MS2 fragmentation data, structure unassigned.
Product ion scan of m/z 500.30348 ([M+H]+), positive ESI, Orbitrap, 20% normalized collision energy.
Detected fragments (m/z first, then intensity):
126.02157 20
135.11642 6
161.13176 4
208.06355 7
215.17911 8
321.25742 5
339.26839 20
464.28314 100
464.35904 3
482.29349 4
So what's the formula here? C26H45NO6S. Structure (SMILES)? C1C(O)CCC2(C)C1CCC1C2CC(O)C2(C)C(C(C)CCC(=O)NCCS(=O)(=O)O)CCC12. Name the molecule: Taurodeoxycholic acid. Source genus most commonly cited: Homo.
